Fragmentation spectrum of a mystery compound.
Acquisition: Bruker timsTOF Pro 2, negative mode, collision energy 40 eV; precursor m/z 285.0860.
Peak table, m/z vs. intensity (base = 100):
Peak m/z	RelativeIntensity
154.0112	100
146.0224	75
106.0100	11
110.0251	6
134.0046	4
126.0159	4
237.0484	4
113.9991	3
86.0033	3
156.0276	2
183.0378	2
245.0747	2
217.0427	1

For [M-H]- the neutral molecule weighs 285.0860 + 1.0073 = 286.0933.
There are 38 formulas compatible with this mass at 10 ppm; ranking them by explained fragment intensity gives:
C13H13F3N2O2 +1.3 ppm, 99%
C8H11FN8O3 -1.9 ppm, 99%
C8H14N8O2S -9.7 ppm, 97%
C13H16F2N2OS -6.5 ppm, 96%
While C13H13F3N2O2 and C8H11FN8O3 explain an equal share of the peaks, the assignment goes to C13H13F3N2O2 (+1.3 ppm, RDBE 7).
Can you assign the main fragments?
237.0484 C11H7F2N2O2-, loss of C2H5F
154.0112 C7H2F2NO-, loss of C6H10FNO
146.0224 C6H3F3N-, loss of C7H9NO2
134.0046 C7HFNO-, loss of C6H11F2NO
126.0159 C6H2F2N-, loss of C7H10FNO2
110.0251 C5H4NO2-, loss of C8H8F3N
106.0100 C6HFN-, loss of C7H11F2NO2
Fragment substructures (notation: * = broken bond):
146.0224 *Nc1ccc(F)c(F)c1F
We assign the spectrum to 2-(cyclobutylformamido)-N-(2,3,4-trifluorophenyl)acetamide, formula C13H13F3N2O2, SMILES O=C(CNC(=O)C1CCC1)Nc1ccc(F)c(F)c1F.
